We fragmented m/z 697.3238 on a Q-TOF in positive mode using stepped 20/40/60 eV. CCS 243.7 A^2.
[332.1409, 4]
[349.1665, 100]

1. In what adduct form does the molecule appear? [2M+H]+
2. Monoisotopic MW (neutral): 348.1586
3. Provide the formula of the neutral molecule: C20H20N4O2
4. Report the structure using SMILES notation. Cc1nc2cc(CNC(=O)c3ccc(C(N)=O)cc3)ccc2n1C1CC1
